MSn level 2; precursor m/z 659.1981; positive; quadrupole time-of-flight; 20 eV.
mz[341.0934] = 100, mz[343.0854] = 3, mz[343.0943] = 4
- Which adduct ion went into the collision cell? [2M+Na]+
- Enter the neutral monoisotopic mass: 318.1038
- Candidate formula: C16H18N2O3S
